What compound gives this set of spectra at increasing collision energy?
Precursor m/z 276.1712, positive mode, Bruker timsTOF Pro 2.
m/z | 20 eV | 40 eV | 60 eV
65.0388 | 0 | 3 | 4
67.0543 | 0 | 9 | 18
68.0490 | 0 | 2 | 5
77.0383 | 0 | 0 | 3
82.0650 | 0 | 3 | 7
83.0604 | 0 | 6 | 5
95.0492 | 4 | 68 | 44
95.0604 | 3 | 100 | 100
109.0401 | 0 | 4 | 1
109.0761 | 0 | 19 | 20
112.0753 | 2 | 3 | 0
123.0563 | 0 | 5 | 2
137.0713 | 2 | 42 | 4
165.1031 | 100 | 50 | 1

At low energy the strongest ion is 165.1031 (C9H13N2O+), but at high energy 95.0604 (C5H7N2+) outgrows it.
Adduct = [M+H]+
Fragments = 165.1031 C9H13N2O+; 137.0713 C7H9N2O+; 109.0761 C6H9N2+; 95.0604 C5H7N2+; 95.0492 C6H7O+; 67.0543 C5H7+
Formula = C15H21N3O2
Smiles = Cn1cc(C2OCCCC2NC(=O)C2=CCCC2)cn1
